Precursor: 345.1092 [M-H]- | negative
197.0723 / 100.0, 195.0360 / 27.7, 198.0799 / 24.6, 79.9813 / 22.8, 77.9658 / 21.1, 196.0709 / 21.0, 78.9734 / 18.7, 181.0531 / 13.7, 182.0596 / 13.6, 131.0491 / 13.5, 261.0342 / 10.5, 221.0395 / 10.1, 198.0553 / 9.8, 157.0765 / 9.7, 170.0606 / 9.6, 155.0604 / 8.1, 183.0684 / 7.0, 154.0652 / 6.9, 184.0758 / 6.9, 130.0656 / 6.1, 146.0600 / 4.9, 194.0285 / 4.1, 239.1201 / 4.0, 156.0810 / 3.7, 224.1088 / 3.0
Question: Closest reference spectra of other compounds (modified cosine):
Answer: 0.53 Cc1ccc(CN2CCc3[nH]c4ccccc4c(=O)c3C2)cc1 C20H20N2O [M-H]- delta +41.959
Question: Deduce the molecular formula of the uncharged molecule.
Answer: C15H20F2N2O3S
Question: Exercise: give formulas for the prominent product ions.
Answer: 261.0342 C12H9N2O3S-; 221.0395 C10H9N2O2S-; 79.9813 H2NO2S-; 78.9734 HNO2S-; 77.9658 NO2S-
Question: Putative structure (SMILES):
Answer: CCCN(CC(F)F)C(=O)c1cc2c(c(S(N)(=O)=O)c1)CCC2
Question: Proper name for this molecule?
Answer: N-(2,2-difluoroethyl)-N-propyl-7-sulfamoyl-2,3-dihydro-1H-indene-5-carboxamide
Question: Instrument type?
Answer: Bruker timsTOF Pro 2
Question: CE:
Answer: 60 eV
Question: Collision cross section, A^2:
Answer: 180.0
